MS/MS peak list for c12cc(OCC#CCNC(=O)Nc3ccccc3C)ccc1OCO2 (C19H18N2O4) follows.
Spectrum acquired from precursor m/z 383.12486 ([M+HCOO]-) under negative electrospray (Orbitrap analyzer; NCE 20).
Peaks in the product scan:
mz,intensity
137.02359,100
44.99763,87
199.08670,56
66.03428,24
